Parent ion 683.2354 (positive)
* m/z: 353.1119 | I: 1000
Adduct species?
[2M+Na]+
Anyone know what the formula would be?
C18H14N6O
Annotate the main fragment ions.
353.1119 C18H14N6NaO+
Instrument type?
Bruker timsTOF Pro 2
Energy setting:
40 eV
Collision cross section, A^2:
237.3
